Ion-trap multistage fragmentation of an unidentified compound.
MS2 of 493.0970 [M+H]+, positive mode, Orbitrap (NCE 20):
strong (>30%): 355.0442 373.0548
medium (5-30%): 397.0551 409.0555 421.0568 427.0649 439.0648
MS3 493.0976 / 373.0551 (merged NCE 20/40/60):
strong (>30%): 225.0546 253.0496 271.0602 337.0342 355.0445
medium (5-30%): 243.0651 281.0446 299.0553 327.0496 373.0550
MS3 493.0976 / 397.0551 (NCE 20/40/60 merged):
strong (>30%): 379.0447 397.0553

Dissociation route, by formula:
C22H21O13+, minus C4H8O4 gives C18H13O9+
C22H21O13+, minus C2H8O4 gives C20H13O9+
Q: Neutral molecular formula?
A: C22H20O13
Q: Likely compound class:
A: Benzenoids > Anthracenes
Q: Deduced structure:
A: Cc1c(C(=O)O)c(O)cc2c1C(=O)c1c(O)c(C3OC(CO)C(O)C(O)C3O)c(O)c(O)c1C2=O
Q: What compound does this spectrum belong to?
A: Carminic acid
